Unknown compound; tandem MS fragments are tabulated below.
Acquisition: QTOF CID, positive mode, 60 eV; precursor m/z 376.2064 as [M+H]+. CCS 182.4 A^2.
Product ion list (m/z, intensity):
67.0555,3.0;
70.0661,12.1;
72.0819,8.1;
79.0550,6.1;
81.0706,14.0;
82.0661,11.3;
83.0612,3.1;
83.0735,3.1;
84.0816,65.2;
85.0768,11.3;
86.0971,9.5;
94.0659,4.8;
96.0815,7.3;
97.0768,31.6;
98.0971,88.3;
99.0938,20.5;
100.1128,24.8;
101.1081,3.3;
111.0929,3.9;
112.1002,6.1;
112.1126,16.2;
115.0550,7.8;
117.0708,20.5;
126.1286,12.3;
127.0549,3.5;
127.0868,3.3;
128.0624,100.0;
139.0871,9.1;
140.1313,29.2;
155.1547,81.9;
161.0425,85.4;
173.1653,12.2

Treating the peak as [M+H]+ leaves a neutral of 376.2064 - 1.0073 = 375.1991 Da.
formula_candidates=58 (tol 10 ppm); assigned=C20H29N3O2S; error=+2.9 ppm; rdbe=8
Interpreting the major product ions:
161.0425 C10H9S+, loss of C10H21N3O2
155.1547 C9H19N2+, loss of C11H11NO2S
140.1313 C8H16N2+, loss of C12H14NO2S
112.1126 C7H14N+, loss of C13H16N2O2S
100.1128 C6H14N+, loss of C14H16N2O2S
99.0938 C5H11N2+, loss of C15H19NO2S
98.0971 C6H12N+, loss of C14H18N2O2S
97.0768 C5H9N2+, loss of C15H21NO2S
84.0816 C5H10N+, loss of C15H20N2O2S
Everything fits C(CNC(=O)N1CCN(CC(C)(C)O)C(C)C1)c1csc2ccccc12, a C20H29N3O2S molecule.
Stereochemistry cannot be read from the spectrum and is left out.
